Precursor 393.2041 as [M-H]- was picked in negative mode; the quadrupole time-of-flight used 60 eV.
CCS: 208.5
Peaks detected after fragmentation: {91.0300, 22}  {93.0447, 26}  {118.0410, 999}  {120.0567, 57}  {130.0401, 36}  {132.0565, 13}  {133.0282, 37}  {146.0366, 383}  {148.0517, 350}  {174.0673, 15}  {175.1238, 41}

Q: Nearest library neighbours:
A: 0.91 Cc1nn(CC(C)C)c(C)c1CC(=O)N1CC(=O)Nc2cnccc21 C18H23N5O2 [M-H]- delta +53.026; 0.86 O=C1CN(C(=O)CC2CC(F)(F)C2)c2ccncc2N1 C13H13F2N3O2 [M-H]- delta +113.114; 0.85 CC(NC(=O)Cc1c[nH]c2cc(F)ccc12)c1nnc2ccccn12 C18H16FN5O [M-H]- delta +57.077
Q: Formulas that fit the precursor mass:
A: C13H27F5N6O2 (-0.5 ppm), C21H26N6O2 (-0.9 ppm), C15H30F4N2O5 (+5.8 ppm), C15H28F2N6O4 (-6.7 ppm), C20H33ClF2O3 (+7.0 ppm); 66 CHNOPSFCl formulas within 10 ppm
Q: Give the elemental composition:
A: C21H26N6O2
Q: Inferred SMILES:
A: CC1CCN(c2ccc(C(=O)Nc3cccnc3N3CCNC(=O)C3)cn2)CC1
